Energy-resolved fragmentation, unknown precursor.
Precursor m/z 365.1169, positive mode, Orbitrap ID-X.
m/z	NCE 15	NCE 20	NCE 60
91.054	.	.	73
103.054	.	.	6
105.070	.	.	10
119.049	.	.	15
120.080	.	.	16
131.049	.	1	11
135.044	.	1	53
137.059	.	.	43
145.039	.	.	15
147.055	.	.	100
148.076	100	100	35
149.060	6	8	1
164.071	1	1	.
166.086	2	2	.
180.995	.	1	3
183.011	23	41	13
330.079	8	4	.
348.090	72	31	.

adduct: [M+NH4]+
formula: C17H17NO5S
smiles: O=C(O)c1cccc(CCNS(=O)(=O)c2ccc3c(c2)CCO3)c1
